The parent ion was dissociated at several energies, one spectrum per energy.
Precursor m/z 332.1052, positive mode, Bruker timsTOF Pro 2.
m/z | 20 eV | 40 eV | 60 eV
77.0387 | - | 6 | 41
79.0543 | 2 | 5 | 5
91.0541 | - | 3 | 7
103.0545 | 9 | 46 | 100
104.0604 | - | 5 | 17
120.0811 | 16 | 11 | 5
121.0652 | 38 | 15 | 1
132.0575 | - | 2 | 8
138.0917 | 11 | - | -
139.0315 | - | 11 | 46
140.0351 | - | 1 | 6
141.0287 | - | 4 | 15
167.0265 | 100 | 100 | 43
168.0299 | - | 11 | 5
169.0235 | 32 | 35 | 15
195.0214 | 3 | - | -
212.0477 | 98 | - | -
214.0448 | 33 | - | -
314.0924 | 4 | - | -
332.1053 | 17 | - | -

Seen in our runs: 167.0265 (C9H8ClO+) tops the low-energy scan, 103.0545 (C8H7+) tops the high-energy scan.
1. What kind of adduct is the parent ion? [M+H]+
2. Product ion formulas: 212.0477 C10H11ClNO2+, 167.0265 C9H8ClO+, 139.0315 C8H8Cl+, 138.0917 C8H12NO+, 121.0652 C8H9O+, 120.0811 C8H10N+, 103.0545 C8H7+, 77.0387 C6H5+
3. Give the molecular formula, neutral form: C18H18ClNO3
4. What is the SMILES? O=C(Cc1cc(Cl)cc2c1OCC2)NC(CO)c1ccccc1
